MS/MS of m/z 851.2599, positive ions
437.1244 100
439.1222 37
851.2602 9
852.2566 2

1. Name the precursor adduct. [2M+Na]+
2. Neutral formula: C22H23ClN2O4
3. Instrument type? Bruker timsTOF Pro 2
4. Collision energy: 20 eV
5. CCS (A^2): 286.4
